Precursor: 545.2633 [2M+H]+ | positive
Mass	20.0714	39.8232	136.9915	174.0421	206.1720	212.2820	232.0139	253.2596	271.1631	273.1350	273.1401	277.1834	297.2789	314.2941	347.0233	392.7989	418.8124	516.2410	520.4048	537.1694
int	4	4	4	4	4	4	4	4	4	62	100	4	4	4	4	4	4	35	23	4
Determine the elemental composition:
C14H16N4O2
Annotated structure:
COC(=O)C1CCn2c(nnc2-c2cccc(C)n2)C1
Name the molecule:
methyl 3-(6-methylpyridin-2-yl)-5H,6H,7H,8H-[1,2,4]triazolo[4,3-a]pyridine-7-carboxylate
Instrument:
Bruker timsTOF Pro 2
Energy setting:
20/40/60 eV combined
CCS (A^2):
239.5
